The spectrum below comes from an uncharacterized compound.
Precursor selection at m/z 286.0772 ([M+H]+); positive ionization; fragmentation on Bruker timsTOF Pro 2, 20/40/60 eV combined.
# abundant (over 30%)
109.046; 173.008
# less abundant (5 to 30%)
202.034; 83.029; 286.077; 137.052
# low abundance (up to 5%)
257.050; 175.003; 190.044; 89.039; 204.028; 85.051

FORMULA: C10H12FN5O2S
GROUPS: sulfonamide; benzene ring; aryl fluoride
NAME: 4-fluoro-3-methyl-N-[(1-methyl-1H-1,2,3,4-tetrazol-5-yl)methyl]benzene-1-sulfonamide
SMILES: Cc1cc(S(=O)(=O)NCc2nnnn2C)ccc1F
